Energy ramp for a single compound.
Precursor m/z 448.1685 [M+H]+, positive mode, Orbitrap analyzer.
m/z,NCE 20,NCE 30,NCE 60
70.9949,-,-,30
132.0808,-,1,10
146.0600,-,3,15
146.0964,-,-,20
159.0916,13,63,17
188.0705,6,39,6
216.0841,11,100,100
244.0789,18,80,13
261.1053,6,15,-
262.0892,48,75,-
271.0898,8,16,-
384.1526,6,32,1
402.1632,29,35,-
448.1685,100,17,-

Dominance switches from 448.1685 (C25H26N3O3S+) to 216.0841 (C13H14NS+) across the collision energy range.
{"formula": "C25H25N3O3S", "class": "Organic acids and derivatives > Carboxylic acids and derivatives", "smiles": "CC(C)c1ccc(-c2nc(CC(=O)NC(Cc3c[nH]c4ccccc34)C(=O)O)cs2)cc1"}
